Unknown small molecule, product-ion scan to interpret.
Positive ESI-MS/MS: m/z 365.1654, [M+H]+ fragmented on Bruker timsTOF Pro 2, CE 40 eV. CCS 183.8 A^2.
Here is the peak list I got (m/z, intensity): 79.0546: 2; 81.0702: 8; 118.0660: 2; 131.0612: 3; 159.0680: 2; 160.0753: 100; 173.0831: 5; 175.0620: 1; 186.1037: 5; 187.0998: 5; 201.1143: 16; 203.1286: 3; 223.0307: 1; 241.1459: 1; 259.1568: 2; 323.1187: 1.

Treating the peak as [M+H]+ leaves a neutral of 365.1654 - 1.0073 = 364.1581 Da.
76 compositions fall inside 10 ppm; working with C17H24N4O3S (+3.3 ppm; RDBE 8).
Top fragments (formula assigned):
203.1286 C11H15N4+, loss of C6H10O3S
201.1143 C11H13N4+, loss of C6H12O3S
186.1037 C11H12N3+, loss of C6H13NO3S
81.0702 C6H9+, loss of C11H16N4O3S
Output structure CC(C)n1cnnc1-c1ccccc1NS(=O)(=O)CC1CCCCO1, formula C17H24N4O3S.
